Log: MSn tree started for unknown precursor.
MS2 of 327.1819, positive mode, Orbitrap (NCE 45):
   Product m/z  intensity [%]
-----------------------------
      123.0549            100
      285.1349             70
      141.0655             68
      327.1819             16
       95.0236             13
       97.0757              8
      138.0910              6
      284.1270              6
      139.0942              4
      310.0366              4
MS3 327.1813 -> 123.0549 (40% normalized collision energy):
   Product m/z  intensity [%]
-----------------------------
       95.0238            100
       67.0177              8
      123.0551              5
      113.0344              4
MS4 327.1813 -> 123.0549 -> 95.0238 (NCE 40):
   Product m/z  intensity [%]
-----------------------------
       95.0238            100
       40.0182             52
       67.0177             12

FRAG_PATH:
C18H23N4O2+ -(C12H16N2O)-> C6H7N2O+ -(C2H4)-> C4H3N2O+
Question: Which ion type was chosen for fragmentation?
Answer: [M+H]+
Question: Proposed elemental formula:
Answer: C18H22N4O2
Question: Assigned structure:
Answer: CCCN1C(=O)CCc2cc(NC(=O)c3ccn(CC)n3)ccc21
Question: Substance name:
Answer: 1-ETHYL-N-(2-OXO-1-PROPYL-1,2,3,4-TETRAHYDROQUINOLIN-6-YL)-1H-PYRAZOLE-3-CARBOXAMIDE
